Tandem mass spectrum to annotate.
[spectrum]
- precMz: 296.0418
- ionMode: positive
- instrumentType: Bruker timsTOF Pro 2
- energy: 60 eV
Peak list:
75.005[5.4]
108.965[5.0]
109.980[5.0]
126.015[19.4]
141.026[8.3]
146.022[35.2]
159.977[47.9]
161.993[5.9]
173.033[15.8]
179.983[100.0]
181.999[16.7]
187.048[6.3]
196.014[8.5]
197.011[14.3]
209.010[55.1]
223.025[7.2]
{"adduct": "[M+H]+", "formula": "C10H9ClF3N3O2", "groups": "amide; alcohol; aniline nitrogen; pyridine; trifluoromethyl; aryl chloride", "smiles": "NC(=O)C1(O)CN(c2ncc(C(F)(F)F)cc2Cl)C1"}
